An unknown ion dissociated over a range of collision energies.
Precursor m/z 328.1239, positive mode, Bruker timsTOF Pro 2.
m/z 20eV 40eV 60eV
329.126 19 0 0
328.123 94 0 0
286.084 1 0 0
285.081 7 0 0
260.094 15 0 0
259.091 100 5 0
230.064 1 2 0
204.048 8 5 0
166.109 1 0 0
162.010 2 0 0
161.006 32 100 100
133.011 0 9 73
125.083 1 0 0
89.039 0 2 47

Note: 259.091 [C14H15N2OS+] is the top peak at low CE, replaced by 161.006 [C9H5OS+] once the energy is high.
{"adduct": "[M+H]+", "formula": "C16H17N5OS", "smiles": "O=C(c1cc2ccccc2s1)N1CCN(Cc2nc[nH]n2)CC1"}
